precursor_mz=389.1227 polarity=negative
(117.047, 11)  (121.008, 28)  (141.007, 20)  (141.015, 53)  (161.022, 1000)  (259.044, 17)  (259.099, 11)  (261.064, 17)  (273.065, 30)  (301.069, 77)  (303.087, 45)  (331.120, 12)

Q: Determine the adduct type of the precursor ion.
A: [M-H]-
Q: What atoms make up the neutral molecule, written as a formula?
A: C19H17F3N4O2
Q: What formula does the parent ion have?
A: C19H16F3N4O2-
Q: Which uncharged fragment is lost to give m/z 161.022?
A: C12H12N4O
Q: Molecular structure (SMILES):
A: CCn1cnnc1-c1cccc(NC(=O)COc2cccc(C(F)(F)F)c2)c1
Q: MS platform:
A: Bruker timsTOF Pro 2
Q: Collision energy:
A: 60 eV
Q: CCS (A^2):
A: 202.5
